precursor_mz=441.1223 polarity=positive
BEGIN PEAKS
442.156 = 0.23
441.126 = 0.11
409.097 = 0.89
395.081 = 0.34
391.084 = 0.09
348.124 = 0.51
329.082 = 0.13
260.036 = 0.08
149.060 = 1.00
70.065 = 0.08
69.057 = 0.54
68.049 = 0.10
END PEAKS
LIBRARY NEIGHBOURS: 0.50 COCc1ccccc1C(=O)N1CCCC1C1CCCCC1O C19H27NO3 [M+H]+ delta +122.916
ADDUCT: [M+H]+
FORMULA: C23H21ClN2O5
CLASS: Alkaloids and derivatives / Harmala alkaloids
GROUPS: ester; amide; methoxy; benzene ring; indole
NAME: RSL3
SMILES: COC(=O)c1ccc(C2c3[nH]c4ccccc4c3CC(C(=O)OC)N2C(=O)CCl)cc1
INSTRUMENT: Orbitrap ID-X
COLLISION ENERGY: NCE 15%
